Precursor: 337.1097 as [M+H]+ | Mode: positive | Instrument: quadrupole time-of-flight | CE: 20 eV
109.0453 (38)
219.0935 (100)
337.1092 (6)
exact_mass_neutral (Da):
336.1023
Which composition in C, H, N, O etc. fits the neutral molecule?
C18H13FN4O2
Precursor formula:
C18H14FN4O2+
Connectivity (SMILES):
N#Cc1c[nH]c(C(=O)Nc2cccn(Cc3ccc(F)cc3)c2=O)c1
